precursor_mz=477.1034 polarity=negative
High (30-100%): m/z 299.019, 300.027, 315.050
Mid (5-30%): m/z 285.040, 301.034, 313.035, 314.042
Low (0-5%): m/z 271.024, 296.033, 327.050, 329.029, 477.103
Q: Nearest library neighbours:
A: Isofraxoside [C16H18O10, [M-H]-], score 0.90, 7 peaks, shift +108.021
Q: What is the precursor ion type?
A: [M-H]-
Q: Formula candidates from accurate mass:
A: C22H22O12 (-0.9 ppm), C19H25ClF5O4P (+1.6 ppm), C24H22ClF3N2OS (+2.8 ppm), C22H19ClN8OS (+3.3 ppm); 221 CHNOPSFCl formulas within 5 ppm
Q: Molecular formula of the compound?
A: C22H22O12
Q: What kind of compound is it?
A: Phenylpropanoids and polyketides > Flavonoids
Q: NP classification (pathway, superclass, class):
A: Shikimates and Phenylpropanoids / Flavonoids / Flavones
Q: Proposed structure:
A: COc1c(OC2OC(CO)C(O)C(O)C2O)cc2oc(-c3ccc(O)c(O)c3)cc(=O)c2c1O
Q: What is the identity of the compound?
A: Nepitrin
Q: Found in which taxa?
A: Salvia rosmarinus, Pentanema britannicum, Salvia officinalis and 5 more
Q: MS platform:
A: Orbitrap ID-X
Q: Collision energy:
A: NCE 45
